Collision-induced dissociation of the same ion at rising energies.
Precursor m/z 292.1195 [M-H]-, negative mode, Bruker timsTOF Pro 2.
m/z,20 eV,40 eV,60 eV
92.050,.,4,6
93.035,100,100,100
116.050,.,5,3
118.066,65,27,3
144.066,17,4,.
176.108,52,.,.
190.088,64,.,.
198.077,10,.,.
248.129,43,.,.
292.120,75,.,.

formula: C15H19NO5
smiles: CC(Oc1ccccc1)C(=O)N1CCOCC1CC(=O)O
